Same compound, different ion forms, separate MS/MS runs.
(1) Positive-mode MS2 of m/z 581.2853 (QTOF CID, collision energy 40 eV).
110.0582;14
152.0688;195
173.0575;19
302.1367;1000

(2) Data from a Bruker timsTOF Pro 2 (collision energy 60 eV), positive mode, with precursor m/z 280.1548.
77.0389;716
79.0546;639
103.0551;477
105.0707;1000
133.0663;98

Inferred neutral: 279.1480 from 581.2853 as [2M+Na]+, 279.1475 from 280.1548 as [M+H]+
From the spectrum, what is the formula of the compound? C15H21NO4
MS2 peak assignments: from the [M+H]+ precursor, 133.0663 C9H9O+; 105.0707 C8H9+; 103.0551 C8H7+; 77.0389 C6H5+
In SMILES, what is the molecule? C(=O)(c1cc(C)cc(C)c1)N(CCOC)CCC(=O)O
